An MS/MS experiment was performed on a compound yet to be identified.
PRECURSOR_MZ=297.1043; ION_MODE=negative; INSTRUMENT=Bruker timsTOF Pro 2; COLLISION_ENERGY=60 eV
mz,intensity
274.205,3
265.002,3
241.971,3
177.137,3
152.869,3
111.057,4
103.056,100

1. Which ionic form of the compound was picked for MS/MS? [M-H]-
2. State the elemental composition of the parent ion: C17H14FN2O2-
3. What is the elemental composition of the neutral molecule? C17H15FN2O2
4. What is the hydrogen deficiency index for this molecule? 11
5. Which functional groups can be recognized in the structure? amide, lactam, benzene ring, aryl fluoride
6. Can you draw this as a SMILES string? C1(=O)c2ccccc2C(C(=O)Nc2ccc(F)cc2)CN1C
